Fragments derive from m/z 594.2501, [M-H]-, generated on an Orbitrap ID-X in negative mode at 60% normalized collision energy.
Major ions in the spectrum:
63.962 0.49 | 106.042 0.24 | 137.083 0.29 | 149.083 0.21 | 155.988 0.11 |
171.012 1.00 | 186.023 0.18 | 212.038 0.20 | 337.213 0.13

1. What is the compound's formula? C29H37N7O5S
2. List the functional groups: carboxylic acid, methoxy, aniline nitrogen, sulfonamide, benzene ring, pyridine, piperidine
3. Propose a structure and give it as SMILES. C1CC(c2ccc3c(n2)NCCC3)CCN1c1nc(C)nc(NCC(NS(=O)(=O)c2ccc(OC)cc2)C(=O)O)c1C
